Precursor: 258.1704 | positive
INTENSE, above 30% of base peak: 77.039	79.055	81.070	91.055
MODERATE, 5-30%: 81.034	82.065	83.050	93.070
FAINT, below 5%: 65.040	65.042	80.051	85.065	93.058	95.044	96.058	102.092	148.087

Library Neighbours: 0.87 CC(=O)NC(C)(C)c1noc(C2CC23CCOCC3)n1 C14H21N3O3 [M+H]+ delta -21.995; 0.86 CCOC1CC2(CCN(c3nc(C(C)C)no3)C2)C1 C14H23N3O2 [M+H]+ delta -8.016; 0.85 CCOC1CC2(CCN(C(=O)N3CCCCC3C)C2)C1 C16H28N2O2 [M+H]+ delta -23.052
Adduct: [M+H]+
Formula: C13H23NO4
Rdbe: 3
Smiles: N(CC(CC1CCOC1)C(=O)O)C(=O)C(C)(C)C
Name: 3-(2,2-dimethylpropanamido)-2-[(oxolan-3-yl)methyl]propanoic acid
Instrument: Bruker timsTOF Pro 2
Collision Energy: 60 eV
